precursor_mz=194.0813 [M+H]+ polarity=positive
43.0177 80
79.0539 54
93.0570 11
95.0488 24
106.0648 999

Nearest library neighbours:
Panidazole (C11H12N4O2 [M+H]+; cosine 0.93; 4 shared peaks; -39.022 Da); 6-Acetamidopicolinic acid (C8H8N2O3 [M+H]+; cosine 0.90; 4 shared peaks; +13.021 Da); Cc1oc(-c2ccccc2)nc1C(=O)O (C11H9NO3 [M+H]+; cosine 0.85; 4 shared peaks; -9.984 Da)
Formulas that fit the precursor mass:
C10H11NO3 (+0.7 ppm), C8H13F2NS (+1.8 ppm)
State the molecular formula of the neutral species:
C10H11NO3
Anyone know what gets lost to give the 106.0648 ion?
C3H4O3
Chemotaxonomic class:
Benzenoids > Benzene and substituted derivatives
List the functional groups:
carboxylic acid; amide; benzene ring
Molecule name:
actarit
SMILES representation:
CC(=O)Nc1ccc(CC(=O)O)cc1
MS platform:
Orbitrap ID-X
Collision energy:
60% (normalized)
